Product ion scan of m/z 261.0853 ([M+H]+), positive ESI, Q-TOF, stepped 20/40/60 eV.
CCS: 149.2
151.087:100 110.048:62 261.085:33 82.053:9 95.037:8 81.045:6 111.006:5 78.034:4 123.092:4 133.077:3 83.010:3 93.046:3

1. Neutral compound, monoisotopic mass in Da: 260.0773
2. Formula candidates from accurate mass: C7H13N6O3P (-2.5 ppm), C11H11F3N2O2 (+2.9 ppm), C16H14ClF (+4.7 ppm), C8H12N4O6 (+9.0 ppm); 24 CHNOPSFCl formulas within 10 ppm
3. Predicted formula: C11H11F3N2O2
4. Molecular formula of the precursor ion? C11H12F3N2O2+
5. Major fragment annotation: 111.006 C3H2F3O+; 82.053 C4H6N2+; 81.045 C4H5N2+
6. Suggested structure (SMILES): CC1CN(C(=O)CC(F)(F)F)c2cccnc2O1
7. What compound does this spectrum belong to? 3,3,3-trifluoro-1-{3-methyl-1H,2H,3H-pyrido[2,3-b][1,4]oxazin-1-yl}propan-1-one
